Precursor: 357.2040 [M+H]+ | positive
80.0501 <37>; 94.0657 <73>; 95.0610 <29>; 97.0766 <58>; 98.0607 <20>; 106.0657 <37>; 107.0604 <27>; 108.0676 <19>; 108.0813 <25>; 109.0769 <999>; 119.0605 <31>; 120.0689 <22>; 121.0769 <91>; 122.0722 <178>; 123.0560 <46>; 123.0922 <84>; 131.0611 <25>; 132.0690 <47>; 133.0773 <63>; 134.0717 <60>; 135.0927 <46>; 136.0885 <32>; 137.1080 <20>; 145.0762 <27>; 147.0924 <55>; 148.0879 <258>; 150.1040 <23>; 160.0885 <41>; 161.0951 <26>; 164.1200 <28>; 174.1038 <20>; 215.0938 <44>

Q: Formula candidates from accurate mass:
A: C18H24N6O2 (+1.8 ppm), C16H29N4O3P (-2.8 ppm), C13H30FN4O4P (-6.0 ppm); 49 CHNOPSFCl formulas within 10 ppm
Q: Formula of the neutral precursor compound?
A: C18H24N6O2
Q: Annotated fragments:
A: 148.0879 C8H10N3+, 134.0717 C7H8N3+, 133.0773 C8H9N2+, 123.0922 C7H11N2+, 122.0722 C6H8N3+, 121.0769 C7H9N2+, 109.0769 C6H9N2+, 94.0657 C6H8N+
Q: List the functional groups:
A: secondary amine, pyrazole
Q: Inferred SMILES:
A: c1(C)c(-c2cc(CNC3CCOC3c3cnn(C)c3C)on2)cnn1C
Q: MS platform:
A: Bruker timsTOF Pro 2
Q: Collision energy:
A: 60 eV
Q: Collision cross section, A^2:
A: 180.3
